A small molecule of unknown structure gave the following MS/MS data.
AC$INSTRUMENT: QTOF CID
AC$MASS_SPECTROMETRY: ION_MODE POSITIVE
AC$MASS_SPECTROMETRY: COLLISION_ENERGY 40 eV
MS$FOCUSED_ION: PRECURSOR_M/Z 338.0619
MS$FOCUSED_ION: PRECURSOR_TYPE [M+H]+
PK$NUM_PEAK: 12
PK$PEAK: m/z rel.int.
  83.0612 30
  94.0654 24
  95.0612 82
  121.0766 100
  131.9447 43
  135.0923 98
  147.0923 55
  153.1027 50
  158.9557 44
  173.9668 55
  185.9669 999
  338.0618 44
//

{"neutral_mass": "337.0538", "precursor_ion": "C13H17BrN5O+", "fragments": "185.9669 C5H5BrN3+, 135.0923 C8H11N2+, 121.0766 C7H9N2+", "formula": "C13H16BrN5O", "rdbe": "8", "groups": "alcohol, aniline nitrogen, pyrrolidine, pyrazole, pyrimidine, aryl bromide", "smiles": "C(O)C1CN(c2ncncc2Br)CC1c1cnn(C)c1"}
